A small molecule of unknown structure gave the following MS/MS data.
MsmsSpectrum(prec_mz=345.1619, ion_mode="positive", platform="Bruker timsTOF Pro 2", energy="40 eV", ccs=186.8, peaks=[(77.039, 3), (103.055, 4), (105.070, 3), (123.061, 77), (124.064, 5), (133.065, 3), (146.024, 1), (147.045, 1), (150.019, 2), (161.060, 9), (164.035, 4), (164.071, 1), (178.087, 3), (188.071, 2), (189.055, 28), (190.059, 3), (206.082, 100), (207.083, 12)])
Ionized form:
[M+H]+
Which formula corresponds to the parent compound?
C19H21FN2O3
Top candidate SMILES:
C1(=O)NCC(C)(C)Cc2occ(C(=O)NCc3ccc(C)c(F)c3)c21
